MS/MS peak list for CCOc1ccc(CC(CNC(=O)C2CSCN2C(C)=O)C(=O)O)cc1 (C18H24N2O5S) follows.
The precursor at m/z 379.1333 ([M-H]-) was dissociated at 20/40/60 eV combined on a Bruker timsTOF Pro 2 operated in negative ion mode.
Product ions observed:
84.045: 3 | 85.041: 2 | 102.002: 4 | 127.052: 33 | 173.039: 6 | 205.087: 7 | 222.114: 11 | 333.146: 100 | 379.134: 65
